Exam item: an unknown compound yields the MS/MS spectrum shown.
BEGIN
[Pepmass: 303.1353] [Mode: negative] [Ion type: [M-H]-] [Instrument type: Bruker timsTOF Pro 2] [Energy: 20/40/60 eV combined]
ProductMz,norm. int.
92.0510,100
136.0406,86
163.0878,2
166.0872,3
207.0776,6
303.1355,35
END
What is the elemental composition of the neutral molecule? C16H20N2O4
Compound: 4-[2-(cyclopentylformamido)propanamido]benzoic acid
Any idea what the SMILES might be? CC(NC(=O)C1CCCC1)C(=O)Nc1ccc(C(=O)O)cc1
